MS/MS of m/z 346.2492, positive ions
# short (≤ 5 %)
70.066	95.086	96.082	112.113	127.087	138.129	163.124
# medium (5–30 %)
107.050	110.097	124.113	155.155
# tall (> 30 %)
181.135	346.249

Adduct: [M+H]+
Neutral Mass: 345.2416
Formula: C20H31N3O2
Precursor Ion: C20H32N3O2+
Fragments: 181.135 C10H17N2O+, 155.155 C9H19N2+, 124.113 C8H14N+, 110.097 C7H12N+, 107.050 C7H7O+
Diagnostic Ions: 107.050 = hydroxybenzyl
Smiles: CC(CCc1ccc(O)cc1)NC(=O)N1CCCC2CN(C)CCC21
Instrument: Bruker timsTOF Pro 2
Collision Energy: stepped 20/40/60 eV
Ccs: 181.2
